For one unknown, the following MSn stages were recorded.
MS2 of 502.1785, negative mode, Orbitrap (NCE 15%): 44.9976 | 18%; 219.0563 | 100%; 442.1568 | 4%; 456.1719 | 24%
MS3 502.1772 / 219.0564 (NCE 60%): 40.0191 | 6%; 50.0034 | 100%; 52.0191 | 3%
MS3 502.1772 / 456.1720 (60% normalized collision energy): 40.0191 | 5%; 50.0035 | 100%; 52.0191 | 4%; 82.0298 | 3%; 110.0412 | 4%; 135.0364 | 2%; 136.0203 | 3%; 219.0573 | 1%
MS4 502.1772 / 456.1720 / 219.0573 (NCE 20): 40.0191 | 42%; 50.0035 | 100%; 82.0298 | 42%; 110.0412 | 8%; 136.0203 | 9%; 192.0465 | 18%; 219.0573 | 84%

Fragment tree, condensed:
C28H25FN3O5-, minus CH2O2 gives C27H23FN3O3-, minus C16H15NO gives C11H8FN2O2-
{"adduct": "[M+HCOO]-", "formula": "C27H24FN3O3", "smiles": "C(=O)(NCCC(c1ccccc1)c1ccccc1)c1nn(-c2ccc(F)cc2)c(=O)cc1OC"}
